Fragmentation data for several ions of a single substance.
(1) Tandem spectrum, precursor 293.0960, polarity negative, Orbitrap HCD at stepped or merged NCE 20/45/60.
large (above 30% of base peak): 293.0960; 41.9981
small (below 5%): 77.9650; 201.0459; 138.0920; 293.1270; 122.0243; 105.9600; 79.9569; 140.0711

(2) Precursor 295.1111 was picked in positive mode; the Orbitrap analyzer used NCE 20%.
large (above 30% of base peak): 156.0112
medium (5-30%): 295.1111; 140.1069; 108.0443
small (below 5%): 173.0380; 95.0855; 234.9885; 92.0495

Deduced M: 294.1033 from 293.0960 as [M-H]-; 294.1038 from 295.1111 as [M+H]+.
So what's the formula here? C14H18N2O3S. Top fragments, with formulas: from the [M-H]- precursor, 41.9981 CNO-. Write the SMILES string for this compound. C1CC(C(=O)NS(=O)(=O)Cc2cccnc2)CC2CC12.
